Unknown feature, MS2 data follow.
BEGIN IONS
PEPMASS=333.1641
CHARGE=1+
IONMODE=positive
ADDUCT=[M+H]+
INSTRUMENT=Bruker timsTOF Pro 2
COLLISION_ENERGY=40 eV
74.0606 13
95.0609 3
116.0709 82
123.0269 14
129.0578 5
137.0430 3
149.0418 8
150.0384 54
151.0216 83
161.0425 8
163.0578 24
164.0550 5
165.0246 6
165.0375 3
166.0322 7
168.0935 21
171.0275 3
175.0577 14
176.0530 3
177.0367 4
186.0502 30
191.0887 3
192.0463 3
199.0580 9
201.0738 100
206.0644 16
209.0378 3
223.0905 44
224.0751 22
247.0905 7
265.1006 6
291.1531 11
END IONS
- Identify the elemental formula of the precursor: C18H25N2O2S+
- Fragment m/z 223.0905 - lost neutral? C7H10O
- Composition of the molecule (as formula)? C18H24N2O2S
- Annotated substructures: amide; thioether; benzene ring
- Assigned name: N-(1-acetylazetidin-3-yl)-2-(cyclopentylsulfanyl)-5-methylbenzamide
- Structural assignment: CC(=O)N1CC(NC(=O)c2cc(C)ccc2SC2CCCC2)C1
